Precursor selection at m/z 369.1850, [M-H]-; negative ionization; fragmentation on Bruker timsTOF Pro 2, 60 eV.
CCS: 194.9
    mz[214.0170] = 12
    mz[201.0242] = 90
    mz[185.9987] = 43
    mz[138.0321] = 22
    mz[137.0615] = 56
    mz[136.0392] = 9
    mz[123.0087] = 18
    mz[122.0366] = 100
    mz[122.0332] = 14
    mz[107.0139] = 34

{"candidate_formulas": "C18H30N2O4S (-1.0 ppm), C20H31ClO4 (+3.2 ppm), C17H33F2O2PS (+4.3 ppm); 59 CHNOPSFCl formulas within 10 ppm", "formula": "C18H30N2O4S", "fragments": "201.0242 C8H9O4S-, 137.0615 C8H9O2-, 122.0366 C7H6O2-", "smiles": "N(CC1(N(C)C)CCCC(C)C1)S(=O)(=O)c1ccc(OC)c(OC)c1", "name": "N-{[1-(dimethylamino)-3-methylcyclohexyl]methyl}-3,4-dimethoxybenzene-1-sulfonamide"}
